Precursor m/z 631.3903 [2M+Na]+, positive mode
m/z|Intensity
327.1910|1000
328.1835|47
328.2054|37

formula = C15H24N6O
instrument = Bruker timsTOF Pro 2
collision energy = 20 eV
ccs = 247.8
